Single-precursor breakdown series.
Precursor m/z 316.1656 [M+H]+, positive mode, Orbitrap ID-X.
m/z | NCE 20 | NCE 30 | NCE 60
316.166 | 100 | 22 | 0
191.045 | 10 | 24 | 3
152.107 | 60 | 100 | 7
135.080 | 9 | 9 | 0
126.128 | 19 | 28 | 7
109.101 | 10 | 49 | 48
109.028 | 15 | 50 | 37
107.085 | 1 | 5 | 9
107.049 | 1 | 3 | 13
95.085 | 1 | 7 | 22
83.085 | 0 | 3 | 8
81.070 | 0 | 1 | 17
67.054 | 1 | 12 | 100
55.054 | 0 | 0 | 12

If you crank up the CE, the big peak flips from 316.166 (C17H22N3O3+) to 67.054 (C5H7+).
1. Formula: C17H21N3O3
2. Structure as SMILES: Cc1occc1-c1cc(NC(=O)N2CC3CCCCC3C2)no1
